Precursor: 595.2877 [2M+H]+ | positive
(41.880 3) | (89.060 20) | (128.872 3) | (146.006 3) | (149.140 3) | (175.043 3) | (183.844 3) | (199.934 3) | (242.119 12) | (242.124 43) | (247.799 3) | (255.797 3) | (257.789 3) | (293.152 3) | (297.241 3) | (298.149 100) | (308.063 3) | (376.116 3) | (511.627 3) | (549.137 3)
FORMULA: C15H23NO3S
SMILES: CC(C)(C)c1ccc(S(=O)(=O)CCNC(=O)CC)cc1
INSTRUMENT: Bruker timsTOF Pro 2
COLLISION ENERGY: 20/40/60 eV combined
CCS: 246.4
